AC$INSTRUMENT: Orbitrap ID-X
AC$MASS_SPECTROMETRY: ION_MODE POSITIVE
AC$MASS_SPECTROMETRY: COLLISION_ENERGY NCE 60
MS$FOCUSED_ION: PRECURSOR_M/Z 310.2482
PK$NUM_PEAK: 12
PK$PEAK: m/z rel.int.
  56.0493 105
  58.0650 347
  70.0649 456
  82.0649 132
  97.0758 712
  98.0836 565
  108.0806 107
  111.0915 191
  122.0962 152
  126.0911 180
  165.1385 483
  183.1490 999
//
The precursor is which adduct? [M+H]+. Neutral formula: C17H31N3O2. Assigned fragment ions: 183.1490 C10H19N2O+, 98.0836 C5H10N2+, 97.0758 C5H9N2+. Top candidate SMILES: O=C(CN1CCN(CC(O)C2CC2)CC1)N1CCCCCC1.
